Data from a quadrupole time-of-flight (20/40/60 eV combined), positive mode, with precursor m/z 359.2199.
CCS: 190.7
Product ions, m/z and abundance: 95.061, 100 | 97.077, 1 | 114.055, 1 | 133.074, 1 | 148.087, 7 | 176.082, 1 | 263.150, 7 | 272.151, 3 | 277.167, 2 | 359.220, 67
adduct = [M+H]+
formula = C18H26N6O2
smiles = Cn1cc(C2CN(Cc3ccnn3C)CC2C(=O)N2CCOCC2)cn1
